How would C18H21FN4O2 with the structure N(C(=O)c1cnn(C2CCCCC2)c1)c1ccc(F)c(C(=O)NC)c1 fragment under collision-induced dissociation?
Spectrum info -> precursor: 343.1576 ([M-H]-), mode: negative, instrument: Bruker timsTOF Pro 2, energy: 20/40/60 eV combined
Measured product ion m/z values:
mz        INTENSITY ion
=============================
67.0302   6         C3H3N2-
90.0349   6         C6H4N-
110.0413  14        C6H5FN-
136.0204  18        C7H3FNO-
149.1088  36        C9H13N2-
167.0625  11        C8H8FN2O-
193.0417  2         C9H6FN2O2-
204.0582  11        C10H7FN3O-
266.1298  5         C16H16N3O-
286.1371  24        C16H17FN3O-
343.1584  100       C18H20FN4O2-
